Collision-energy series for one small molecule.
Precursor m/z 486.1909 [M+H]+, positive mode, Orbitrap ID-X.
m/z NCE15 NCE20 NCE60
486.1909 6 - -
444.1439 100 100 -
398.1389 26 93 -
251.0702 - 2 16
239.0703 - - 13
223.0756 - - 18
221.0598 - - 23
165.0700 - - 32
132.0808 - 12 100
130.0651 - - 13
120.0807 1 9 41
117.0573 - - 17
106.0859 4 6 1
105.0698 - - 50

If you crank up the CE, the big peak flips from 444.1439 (C26H22NO6+) to 132.0808 (C9H10N+).
1. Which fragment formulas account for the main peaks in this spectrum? 444.1439 C26H22NO6+; 398.1389 C25H20NO4+; 251.0702 C16H11O3+; 239.0703 C15H11O3+; 223.0756 C15H11O2+; 221.0598 C15H9O2+; 132.0808 C9H10N+; 130.0651 C9H8N+
2. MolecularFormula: C29H27NO6
3. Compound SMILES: c1cc(OCC(=O)NC(Cc2ccccc2)C(=O)OC(C)C)cc2oc(=O)cc(-c3ccccc3)c12
4. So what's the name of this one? EiM07-30168
